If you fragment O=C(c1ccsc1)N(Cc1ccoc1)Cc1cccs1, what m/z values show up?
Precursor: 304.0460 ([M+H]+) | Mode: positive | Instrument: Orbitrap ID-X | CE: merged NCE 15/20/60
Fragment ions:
peaks = [
    (53.0383, 3, "C4H5+"),
    (81.0332, 4, "C5H5O+"),
    (97.0103, 100, "C5H5S+"),
    (110.9896, 69, "C5H3OS+"),
    (140.0161, 7, "C6H6NOS+"),
    (177.0366, 7, "C10H9OS+"),
    (220.0425, 37, "C11H10NO2S+"),
    (304.0457, 6, "C15H14NO2S2+")
]
